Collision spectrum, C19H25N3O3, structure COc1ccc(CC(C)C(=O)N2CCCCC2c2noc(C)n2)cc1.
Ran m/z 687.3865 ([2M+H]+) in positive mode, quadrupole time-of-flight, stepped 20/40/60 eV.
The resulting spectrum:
# S (30-100%)
84.081	168.114	344.198
# M (5-30%)
121.065	149.097
# W (0-5%)
260.166
